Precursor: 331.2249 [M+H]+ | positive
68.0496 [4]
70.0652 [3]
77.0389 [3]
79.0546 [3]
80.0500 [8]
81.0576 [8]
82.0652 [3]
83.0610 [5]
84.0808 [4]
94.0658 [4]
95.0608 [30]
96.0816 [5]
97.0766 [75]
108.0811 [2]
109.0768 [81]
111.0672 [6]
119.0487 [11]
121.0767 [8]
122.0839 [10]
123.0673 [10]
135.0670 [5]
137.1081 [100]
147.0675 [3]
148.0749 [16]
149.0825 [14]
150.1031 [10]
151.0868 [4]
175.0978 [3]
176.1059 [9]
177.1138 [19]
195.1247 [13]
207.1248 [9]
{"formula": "C17H26N6O", "fragments": "177.1138 C9H13N4+; 137.1081 C8H13N2+; 109.0768 C6H9N2+; 97.0766 C5H9N2+; 95.0608 C5H7N2+", "smiles": "CC(C)c1nn(C)cc1CNc1cc(N2CCCC2CO)ncn1", "instrument": "Bruker timsTOF Pro 2", "collision_energy": "60 eV", "ccs": "187.4"}
